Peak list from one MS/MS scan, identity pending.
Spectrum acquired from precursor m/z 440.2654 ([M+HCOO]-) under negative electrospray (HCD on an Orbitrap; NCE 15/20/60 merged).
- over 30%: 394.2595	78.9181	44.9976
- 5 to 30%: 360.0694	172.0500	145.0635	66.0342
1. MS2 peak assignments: 394.2595 C23H32N5O-, 145.0635 C8H7N3-, 66.0342 C4H4N-
2. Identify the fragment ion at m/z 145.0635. C8H7N3-
3. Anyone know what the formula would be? C23H33N5O
4. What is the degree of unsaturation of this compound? 10
5. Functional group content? amide, tertiary amine, benzene ring, imidazole
6. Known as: N-{1-[3-(dimethylamino)propyl]-2-methyl-1H-benzimidazol-5-yl}-4-methyl-2-(1H-pyrrol-1-yl)pentanamide
7. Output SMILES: Cc1nc2cc(NC(=O)C(CC(C)C)n3cccc3)ccc2n1CCCN(C)C
